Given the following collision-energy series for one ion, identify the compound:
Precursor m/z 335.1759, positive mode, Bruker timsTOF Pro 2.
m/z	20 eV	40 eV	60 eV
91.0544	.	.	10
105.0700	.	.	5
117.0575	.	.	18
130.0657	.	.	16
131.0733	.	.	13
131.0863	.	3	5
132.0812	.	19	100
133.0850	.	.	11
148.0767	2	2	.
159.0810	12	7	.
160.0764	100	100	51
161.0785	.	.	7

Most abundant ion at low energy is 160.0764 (C10H10NO+); at high energy it is 132.0812 (C9H10N+).
Ion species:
[M+H]+
Molecular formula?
C21H22N2O2
Write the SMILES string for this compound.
CN1C(=O)Cc2cc(CNC(=O)c3cccc4c3CCCC4)ccc21
What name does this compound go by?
N-[(1-methyl-2-oxo-2,3-dihydro-1H-indol-5-yl)methyl]-5,6,7,8-tetrahydronaphthalene-1-carboxamide
